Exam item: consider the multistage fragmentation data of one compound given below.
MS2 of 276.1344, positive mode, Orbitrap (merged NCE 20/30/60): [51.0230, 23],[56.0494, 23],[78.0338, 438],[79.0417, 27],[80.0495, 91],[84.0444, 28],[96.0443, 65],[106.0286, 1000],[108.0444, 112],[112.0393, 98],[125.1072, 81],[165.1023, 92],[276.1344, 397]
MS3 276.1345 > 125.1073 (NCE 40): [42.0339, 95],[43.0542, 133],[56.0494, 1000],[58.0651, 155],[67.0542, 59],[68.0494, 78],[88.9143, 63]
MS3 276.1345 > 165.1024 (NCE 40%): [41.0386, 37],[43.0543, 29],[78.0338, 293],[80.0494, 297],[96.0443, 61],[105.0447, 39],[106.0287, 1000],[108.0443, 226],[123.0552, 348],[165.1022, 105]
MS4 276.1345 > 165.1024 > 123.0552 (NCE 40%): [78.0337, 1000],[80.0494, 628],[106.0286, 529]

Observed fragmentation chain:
C14H18N3O3+ -(C7H5NO3)-> C7H13N2+
C14H18N3O3+ -(C5H5NO2)-> C9H13N2O+ -(C3H6)-> C6H7N2O+
Q: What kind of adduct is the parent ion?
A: [M+H]+
Q: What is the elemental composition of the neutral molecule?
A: C14H17N3O3
Q: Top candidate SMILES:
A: CCCN(C(=O)c1cccnc1)C1CC(=O)N(C)C1=O
